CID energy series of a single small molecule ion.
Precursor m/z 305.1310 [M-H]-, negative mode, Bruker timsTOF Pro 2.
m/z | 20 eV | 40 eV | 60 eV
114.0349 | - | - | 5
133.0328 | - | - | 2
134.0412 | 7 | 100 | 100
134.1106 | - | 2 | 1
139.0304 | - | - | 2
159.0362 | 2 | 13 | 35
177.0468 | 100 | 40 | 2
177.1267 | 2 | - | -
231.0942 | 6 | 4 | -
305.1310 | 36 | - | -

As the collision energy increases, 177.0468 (C9H6FN2O-) gives way to 134.0412 (C8H5FN-) as the dominant ion.
fragments: 177.0468 C9H6FN2O-, 159.0362 C9H4FN2-, 134.0412 C8H5FN-
formula: C16H19FN2O3
name: methyl 3-[(6-fluoro-1H-indol-3-yl)formamido]-3-methylpentanoate
smiles: CCC(C)(CC(=O)OC)NC(=O)c1c[nH]c2cc(F)ccc12
